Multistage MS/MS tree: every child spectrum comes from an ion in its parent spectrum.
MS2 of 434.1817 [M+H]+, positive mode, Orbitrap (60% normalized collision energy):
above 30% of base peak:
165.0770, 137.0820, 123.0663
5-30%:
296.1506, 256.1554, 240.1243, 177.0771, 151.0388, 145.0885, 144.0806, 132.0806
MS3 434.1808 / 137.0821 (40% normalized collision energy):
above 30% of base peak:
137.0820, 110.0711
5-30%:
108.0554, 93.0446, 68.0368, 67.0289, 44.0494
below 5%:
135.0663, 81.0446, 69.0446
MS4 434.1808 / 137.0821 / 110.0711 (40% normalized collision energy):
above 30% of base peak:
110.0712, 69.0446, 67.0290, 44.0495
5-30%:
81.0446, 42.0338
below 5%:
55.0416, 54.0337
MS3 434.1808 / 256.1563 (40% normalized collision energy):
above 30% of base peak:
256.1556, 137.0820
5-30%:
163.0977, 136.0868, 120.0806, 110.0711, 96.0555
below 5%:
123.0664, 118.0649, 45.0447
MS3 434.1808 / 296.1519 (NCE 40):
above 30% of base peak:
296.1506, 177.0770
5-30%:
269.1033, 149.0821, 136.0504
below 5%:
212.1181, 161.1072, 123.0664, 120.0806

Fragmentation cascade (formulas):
C23H24N5O4+, minus C17H15NO4 gives C6H9N4+, minus CHN gives C5H8N3+
C23H24N5O4+, minus C9H6O4 gives C14H18N5+
C23H24N5O4+, minus C7H6O3 gives C16H18N5O+
Q: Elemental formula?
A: C23H23N5O4
Q: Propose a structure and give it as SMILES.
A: O=C(COc1ccc2c(c1)OCO2)Nc1cc(N2CCN(c3ccccc3)CC2)ncn1
